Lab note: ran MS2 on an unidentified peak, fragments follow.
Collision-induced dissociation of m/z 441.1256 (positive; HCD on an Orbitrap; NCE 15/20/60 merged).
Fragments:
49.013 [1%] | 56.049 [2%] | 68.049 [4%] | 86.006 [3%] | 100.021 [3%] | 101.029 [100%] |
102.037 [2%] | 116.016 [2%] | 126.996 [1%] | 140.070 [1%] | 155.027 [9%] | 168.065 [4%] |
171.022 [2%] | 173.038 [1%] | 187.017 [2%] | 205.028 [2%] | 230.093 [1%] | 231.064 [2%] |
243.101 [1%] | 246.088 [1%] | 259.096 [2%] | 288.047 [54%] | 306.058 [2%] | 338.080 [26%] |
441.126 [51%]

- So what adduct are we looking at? [M+H]+
- Give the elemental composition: C18H24N4O5S2
- Proposed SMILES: CCn1cc(C(=O)Nc2cc(OC)cc(OC)c2)c(S(=O)(=O)N2CCSCC2)n1
- What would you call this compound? N-(3,5-DIMETHOXYPHENYL)-1-ETHYL-3-(THIOMORPHOLINE-4-SULFONYL)-1H-PYRAZOLE-4-CARBOXAMIDE
